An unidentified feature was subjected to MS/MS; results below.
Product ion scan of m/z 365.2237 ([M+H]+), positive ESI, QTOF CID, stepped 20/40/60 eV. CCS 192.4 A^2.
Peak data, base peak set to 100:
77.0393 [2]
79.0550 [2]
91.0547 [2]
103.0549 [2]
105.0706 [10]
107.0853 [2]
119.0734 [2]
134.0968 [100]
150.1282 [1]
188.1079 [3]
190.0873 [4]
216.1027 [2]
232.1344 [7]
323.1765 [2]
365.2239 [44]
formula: C23H28N2O2
name: 1-(2,3-dimethylphenyl)-N-[2-methyl-6-(propan-2-yl)phenyl]-5-oxopyrrolidine-3-carboxamide
smiles: Cc1cccc(N2CC(C(=O)Nc3c(C)cccc3C(C)C)CC2=O)c1C
